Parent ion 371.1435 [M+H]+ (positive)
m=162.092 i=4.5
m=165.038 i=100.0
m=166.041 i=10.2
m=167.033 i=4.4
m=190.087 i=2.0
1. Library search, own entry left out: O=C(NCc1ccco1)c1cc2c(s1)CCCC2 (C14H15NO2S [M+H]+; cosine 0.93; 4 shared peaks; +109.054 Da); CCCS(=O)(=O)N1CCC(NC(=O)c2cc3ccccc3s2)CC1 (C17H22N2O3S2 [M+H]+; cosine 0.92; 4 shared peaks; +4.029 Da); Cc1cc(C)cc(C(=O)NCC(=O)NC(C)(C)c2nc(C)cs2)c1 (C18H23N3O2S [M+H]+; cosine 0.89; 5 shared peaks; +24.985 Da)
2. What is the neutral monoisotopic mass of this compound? 370.1351
3. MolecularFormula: C20H22N2O3S
4. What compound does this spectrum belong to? N-[1-(2-methoxyphenyl)-2-oxopyrrolidin-3-yl]-4,5,6,7-tetrahydro-1-benzothiophene-2-carboxamide
5. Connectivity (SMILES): COc1ccccc1N1CCC(NC(=O)c2cc3c(s2)CCCC3)C1=O
6. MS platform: Bruker timsTOF Pro 2
7. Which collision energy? 40 eV
8. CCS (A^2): 193.8
